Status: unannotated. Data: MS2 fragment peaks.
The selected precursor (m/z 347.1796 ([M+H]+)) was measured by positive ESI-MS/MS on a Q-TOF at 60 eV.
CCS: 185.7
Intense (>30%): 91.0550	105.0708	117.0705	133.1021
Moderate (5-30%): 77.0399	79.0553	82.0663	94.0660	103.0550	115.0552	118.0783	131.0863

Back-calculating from [M+H]+, 347.1796 - 1.0073 yields a neutral mass of 346.1723 Da.
Elemental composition C19H26N2O2S (+2.4 ppm, RDBE 8), picked from 56 formulas within 10 ppm.
Fragment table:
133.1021 C10H13+, loss of C9H14N2O2S
117.0705 C9H9+, loss of C10H18N2O2S
115.0552 C9H7+, loss of C10H20N2O2S
105.0708 C8H9+, loss of C11H18N2O2S
91.0550 C7H7+, loss of C12H20N2O2S
Explained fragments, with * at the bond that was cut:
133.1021 *c1c(C)c(C)cc(C)c1C
So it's Cc1cc(C)c(C)c(S(=O)(=O)N2CCC(n3cccc3)CC2)c1C, which fits C19H26N2O2S.
